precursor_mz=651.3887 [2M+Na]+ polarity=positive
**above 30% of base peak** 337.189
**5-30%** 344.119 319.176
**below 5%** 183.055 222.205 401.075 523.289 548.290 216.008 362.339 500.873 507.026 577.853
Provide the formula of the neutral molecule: C19H26N2O2
Degrees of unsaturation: 8
Substructure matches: amide; alcohol; aniline nitrogen; benzene ring
Which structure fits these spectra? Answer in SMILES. C1CCC1(O)C1(CNC(=O)C2CCN(C)c3ccccc32)CC1
Identified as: N-{[1-(1-hydroxycyclobutyl)cyclopropyl]methyl}-1-methyl-1,2,3,4-tetrahydroquinoline-4-carboxamide
Instrument: Bruker timsTOF Pro 2
Which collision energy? 60 eV
CCS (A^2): 254.0
